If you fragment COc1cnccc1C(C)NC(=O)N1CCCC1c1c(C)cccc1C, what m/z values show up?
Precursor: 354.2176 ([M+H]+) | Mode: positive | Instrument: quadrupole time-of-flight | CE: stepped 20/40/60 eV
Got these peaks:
95.037 11
159.117 21
164.058 15
176.144 8
179.082 80
354.218 100
